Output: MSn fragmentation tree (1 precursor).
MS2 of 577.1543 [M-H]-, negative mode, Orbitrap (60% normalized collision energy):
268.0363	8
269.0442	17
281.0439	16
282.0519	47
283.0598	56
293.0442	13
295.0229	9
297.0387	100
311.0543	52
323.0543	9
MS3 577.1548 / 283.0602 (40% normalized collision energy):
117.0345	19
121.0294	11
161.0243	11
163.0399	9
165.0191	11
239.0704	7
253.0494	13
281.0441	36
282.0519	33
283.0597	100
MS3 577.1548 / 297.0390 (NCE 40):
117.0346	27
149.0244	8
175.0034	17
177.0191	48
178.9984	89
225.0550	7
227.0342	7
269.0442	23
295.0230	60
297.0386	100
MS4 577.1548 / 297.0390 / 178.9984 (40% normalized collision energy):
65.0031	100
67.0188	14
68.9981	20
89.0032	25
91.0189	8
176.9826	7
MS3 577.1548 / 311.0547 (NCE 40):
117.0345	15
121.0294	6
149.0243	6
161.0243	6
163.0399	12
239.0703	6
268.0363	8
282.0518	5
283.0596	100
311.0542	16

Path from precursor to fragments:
C27H29O14-, minus C11H18O9 gives C16H11O5-
C27H29O14-, minus C11H20O8 gives C16H9O6-
C27H29O14-, minus C10H18O8 gives C17H11O6-
1. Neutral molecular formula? C27H30O14
2. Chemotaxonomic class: Flavonoids / Flavonoid glycosides
3. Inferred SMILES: CC1OC(Oc2cc(O)c3c(=O)cc(-c4ccc(O)cc4)oc3c2C2OC(CO)C(O)C(O)C2O)C(O)C(O)C1O
